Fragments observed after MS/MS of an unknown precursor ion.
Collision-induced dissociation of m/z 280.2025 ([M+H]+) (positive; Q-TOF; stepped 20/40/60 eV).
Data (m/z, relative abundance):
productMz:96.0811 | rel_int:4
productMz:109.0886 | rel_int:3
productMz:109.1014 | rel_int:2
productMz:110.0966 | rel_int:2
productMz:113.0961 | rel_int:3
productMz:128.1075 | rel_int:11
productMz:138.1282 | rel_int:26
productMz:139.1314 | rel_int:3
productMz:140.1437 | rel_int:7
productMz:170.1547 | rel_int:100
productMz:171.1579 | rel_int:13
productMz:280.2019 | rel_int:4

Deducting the [M+H]+ adduct from the precursor gives 280.2025 - 1.0073 = 279.1952 Da.
7 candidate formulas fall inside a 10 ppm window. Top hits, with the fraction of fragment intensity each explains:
C8H25N9S -0.5 ppm, 7%
C15H25N3O2 +2.0 ppm, 91%
C12H26FN3O3 -2.1 ppm, 69%
C13H30NO3P -4.0 ppm, 69%
C8H22FN9O +7.5 ppm, 15%
The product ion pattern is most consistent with C15H25N3O2 (mass error +2.0 ppm, RDBE 5).
Major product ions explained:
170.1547 C10H20NO+, loss of C5H6N2O
140.1437 C9H18N+, loss of C6H8N2O2
138.1282 C9H16N+, loss of C6H10N2O2
128.1075 C7H14NO+, loss of C8H12N2O
96.0811 C6H10N+, loss of C9H16N2O2
Substructure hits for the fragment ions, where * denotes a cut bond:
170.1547 *CN1CCCC1(CCC)COC
140.1437 *CN1CCCC1(C*)CCC
138.1282 *CN1CCCC1(C*)CCC
Taken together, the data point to CCCC1(COC)CCCN1Cc1nc(C2CC2)no1 (C15H25N3O2).
